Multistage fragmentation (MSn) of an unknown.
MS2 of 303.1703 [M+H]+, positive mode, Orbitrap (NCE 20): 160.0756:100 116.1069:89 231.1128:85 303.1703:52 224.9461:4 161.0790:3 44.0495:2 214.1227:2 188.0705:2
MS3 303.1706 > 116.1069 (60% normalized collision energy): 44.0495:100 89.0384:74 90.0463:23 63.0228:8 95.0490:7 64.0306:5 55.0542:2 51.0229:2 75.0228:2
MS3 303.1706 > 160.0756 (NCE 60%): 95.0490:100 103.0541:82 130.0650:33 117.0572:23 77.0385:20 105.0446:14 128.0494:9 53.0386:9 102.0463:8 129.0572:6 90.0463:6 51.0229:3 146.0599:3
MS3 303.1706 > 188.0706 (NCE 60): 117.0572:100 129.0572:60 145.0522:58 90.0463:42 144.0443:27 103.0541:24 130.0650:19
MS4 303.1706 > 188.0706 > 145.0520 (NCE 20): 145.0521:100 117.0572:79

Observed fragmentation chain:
C17H23N2O3+ -(C11H9NO2)-> C6H14NO+
C17H23N2O3+ -(C7H13NO2)-> C10H10NO+
C17H23N2O3+ -(C6H13NO)-> C11H10NO2+ -(C2H3O)-> C9H7NO+
FORMULA: C17H22N2O3
SMILES: COc1cccc2[nH]cc(CC(=O)N3CCOCC3(C)C)c12
